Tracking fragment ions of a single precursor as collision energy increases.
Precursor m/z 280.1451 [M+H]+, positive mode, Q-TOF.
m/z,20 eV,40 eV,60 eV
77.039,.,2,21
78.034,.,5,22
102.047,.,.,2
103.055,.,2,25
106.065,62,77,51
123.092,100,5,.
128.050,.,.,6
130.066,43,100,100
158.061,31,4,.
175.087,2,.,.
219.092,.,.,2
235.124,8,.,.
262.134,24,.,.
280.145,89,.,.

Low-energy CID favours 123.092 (C7H11N2+), whereas high-energy CID favours 130.066 (C9H8N+).
{"formula": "C17H17N3O", "smiles": "CC(NC(=O)Cc1c[nH]c2ccccc12)c1ccccn1"}
